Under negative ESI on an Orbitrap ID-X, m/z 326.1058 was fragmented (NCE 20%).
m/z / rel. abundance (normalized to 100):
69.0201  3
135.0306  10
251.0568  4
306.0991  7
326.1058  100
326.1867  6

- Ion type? [M-H]-
- Assigned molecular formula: C16H14FN5O2
- Identify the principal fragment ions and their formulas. 306.0991 C16H12N5O2-, 251.0568 C13H7N4O2-, 135.0306 C5H3N4O-
- In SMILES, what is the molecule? O=C(c1[nH]nc2nc[nH]c(=O)c12)N(Cc1ccccc1F)C1CC1
